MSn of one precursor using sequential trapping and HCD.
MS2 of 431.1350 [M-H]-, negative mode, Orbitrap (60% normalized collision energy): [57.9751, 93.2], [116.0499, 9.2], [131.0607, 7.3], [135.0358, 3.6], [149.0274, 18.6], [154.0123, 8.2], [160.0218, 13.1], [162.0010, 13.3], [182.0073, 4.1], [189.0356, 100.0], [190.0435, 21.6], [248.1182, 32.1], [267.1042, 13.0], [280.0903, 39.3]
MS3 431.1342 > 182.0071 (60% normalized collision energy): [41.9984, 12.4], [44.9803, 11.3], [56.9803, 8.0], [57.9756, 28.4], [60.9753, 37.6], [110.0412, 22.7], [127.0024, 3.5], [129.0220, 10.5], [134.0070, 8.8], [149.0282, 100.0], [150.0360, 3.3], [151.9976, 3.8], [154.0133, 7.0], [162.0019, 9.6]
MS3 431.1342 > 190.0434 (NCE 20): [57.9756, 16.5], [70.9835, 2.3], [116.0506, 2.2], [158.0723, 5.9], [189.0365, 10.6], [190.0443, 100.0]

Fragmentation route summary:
C24H20FN4OS- -(C15H12FNO)-> C9H8N3S-
{"formula": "C24H21FN4OS", "smiles": "O=C(CSc1nnc(Cc2ccccc2)n1Cc1ccccc1)Nc1ccc(F)cc1"}
